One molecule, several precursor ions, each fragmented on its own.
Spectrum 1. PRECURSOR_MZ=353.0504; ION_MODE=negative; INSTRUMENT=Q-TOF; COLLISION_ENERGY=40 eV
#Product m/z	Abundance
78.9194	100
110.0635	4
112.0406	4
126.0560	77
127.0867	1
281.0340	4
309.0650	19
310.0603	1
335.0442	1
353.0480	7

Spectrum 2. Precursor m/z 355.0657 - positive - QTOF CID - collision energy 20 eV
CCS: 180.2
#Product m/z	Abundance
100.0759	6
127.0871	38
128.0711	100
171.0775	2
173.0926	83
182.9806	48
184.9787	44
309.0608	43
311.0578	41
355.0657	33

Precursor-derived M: 354.0577 from 353.0504 as [M-H]-, 354.0584 from 355.0657 as [M+H]+.
Question: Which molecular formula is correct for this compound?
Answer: C15H19BrN2O3
Question: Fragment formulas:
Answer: from the [M+H]+ precursor, 309.0608 C14H18BrN2O+; 182.9806 C8H8Br+; 173.0926 C7H13N2O3+; 128.0711 C6H10NO2+; 127.0871 C6H11N2O+
Question: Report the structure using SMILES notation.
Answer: CC(NC(=O)CN1CCCC1C(=O)O)c1ccc(Br)cc1
Question: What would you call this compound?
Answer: 1-({[1-(4-bromophenyl)ethyl]carbamoyl}methyl)pyrrolidine-2-carboxylic acid
